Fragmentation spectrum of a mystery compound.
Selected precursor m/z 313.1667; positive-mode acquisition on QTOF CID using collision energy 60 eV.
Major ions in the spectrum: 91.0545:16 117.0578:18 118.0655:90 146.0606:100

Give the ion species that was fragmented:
[M+H]+
Give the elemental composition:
C17H20N4O2
Any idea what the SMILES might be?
c1(C(=O)NC(C)Cn2cccn2)ccc2c(c1)CCN2C(C)=O
